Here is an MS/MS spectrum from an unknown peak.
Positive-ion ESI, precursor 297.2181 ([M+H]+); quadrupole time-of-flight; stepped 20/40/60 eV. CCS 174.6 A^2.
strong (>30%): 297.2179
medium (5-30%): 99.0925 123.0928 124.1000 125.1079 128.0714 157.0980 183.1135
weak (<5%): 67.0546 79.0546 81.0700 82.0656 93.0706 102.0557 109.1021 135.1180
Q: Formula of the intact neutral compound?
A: C16H28N2O3
Q: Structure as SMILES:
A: C(=O)(CO)N1CCN(CC2CCC3(CCCCC3)O2)CC1
Q: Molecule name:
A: 2-hydroxy-1-[4-({1-oxaspiro[4.5]decan-2-yl}methyl)piperazin-1-yl]ethan-1-one
